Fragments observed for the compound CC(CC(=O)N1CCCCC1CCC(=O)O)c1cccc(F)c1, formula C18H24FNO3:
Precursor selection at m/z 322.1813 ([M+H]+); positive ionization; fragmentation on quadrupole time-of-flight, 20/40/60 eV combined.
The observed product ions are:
	(77.0391,3)
	(103.0549,12)
	(109.0457,5)
	(122.0974,3)
	(123.0621,22)
	(140.1081,100)
	(158.1185,29)
	(322.1819,17)
Ion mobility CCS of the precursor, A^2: 170.5
